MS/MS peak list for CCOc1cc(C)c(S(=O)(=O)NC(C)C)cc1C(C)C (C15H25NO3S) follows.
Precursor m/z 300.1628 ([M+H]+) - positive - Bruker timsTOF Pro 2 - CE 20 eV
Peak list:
177.1294/100
241.0906/74
149.0964/54 (C10H13O+)
193.1256/52
121.1027/12
105.0707/10 (C8H9+)
241.0844/9
242.0897/8
178.1253/7
243.0972/5
243.0833/4
